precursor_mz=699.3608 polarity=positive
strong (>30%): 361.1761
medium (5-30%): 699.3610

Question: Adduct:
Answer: [2M+Na]+
Question: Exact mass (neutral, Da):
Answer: 338.1855
Question: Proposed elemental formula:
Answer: C18H22N6O
Question: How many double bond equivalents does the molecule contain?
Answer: 11
Question: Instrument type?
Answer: Bruker timsTOF Pro 2
Question: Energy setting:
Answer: 20/40/60 eV combined
Question: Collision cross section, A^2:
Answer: 251.2
